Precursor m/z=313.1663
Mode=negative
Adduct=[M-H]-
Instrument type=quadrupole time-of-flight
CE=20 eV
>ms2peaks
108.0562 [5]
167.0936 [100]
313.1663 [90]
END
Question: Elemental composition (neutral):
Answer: C17H22N4O2
Question: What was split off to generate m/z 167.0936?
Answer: C10H10O
Question: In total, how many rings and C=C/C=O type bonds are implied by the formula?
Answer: 9
Question: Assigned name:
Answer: 2-(3,4-dimethylphenyl)-N-{[(2R,5S)-5-(1H-1,2,4-triazol-5-yl)oxolan-2-yl]methyl}acetamide
Question: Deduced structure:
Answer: Cc1ccc(CC(=O)NCC2CCC(c3ncn[nH]3)O2)cc1C
